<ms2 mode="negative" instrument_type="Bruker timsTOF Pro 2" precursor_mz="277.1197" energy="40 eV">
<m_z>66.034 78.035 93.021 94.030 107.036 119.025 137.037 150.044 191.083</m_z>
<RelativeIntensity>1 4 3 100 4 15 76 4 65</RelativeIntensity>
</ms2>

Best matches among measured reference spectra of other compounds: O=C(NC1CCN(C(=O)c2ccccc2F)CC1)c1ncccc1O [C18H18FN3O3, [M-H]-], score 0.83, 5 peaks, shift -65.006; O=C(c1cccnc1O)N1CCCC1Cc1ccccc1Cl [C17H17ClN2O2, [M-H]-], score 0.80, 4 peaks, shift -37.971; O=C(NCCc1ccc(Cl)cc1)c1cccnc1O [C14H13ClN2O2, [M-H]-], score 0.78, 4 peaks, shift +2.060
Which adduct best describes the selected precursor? [M-H]-
Formula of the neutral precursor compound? C14H18N2O4
Elemental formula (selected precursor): C14H17N2O4-
SMILES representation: CC(C)Oc1cccnc1C(=O)N1CCC(C(=O)O)C1
